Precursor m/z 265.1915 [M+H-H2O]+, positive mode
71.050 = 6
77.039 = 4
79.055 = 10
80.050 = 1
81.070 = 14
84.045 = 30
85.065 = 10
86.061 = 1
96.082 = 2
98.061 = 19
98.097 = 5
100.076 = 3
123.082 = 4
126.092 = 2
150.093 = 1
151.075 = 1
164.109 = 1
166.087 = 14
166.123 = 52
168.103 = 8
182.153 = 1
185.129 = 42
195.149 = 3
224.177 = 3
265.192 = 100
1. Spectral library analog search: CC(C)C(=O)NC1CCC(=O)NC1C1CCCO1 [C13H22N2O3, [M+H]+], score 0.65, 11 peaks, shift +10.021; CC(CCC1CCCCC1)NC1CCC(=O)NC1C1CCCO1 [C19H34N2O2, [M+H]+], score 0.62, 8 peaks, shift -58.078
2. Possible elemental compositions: C8H26N8OS (-0.9 ppm), C15H26N2O3 (+1.6 ppm), C10H27ClN6O (+4.6 ppm), C8H23FN8O2 (+7.0 ppm), C13H23FN6 (-7.2 ppm); 10 CHNOPSFCl formulas within 10 ppm
3. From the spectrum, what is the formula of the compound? C15H26N2O3
4. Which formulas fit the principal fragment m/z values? 185.129 C9H17N2O2+; 166.123 C10H16NO+; 84.045 C4H6NO+
5. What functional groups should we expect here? lactam; alcohol; secondary amine
6. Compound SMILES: N1C(=O)CCC(NCC2(O)CCCC2)C1C1CCCO1
7. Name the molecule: rac-(5R,6R)-5-{[(1-hydroxycyclopentyl)methyl]amino}-6-(oxolan-2-yl)piperidin-2-one
8. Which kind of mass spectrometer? Bruker timsTOF Pro 2
9. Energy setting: stepped 20/40/60 eV
10. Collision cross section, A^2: 160.7
